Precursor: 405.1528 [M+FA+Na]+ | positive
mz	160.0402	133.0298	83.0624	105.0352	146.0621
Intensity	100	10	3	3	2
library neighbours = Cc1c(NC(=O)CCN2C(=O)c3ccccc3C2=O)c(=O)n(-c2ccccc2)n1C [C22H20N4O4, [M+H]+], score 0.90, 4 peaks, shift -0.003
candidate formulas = C11H24N6O4S (+0.4 ppm), C9H18F2N10O2 (-0.4 ppm), C19H20N4O2 (-1.6 ppm), C12H25FN6S2 (+4.4 ppm), C17H25N2O3P (-6.5 ppm); 43 CHNOPSFCl formulas within 10 ppm
formula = C19H20N4O2
fragments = 160.0402 C9H6NO2+
rdbe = 12
smiles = c1ccn2c(Cc3ccc(NC(=O)C(C)OCC=C)cc3)nnc2c1
instrument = Bruker timsTOF Pro 2
collision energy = 60 eV
ccs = 198.1
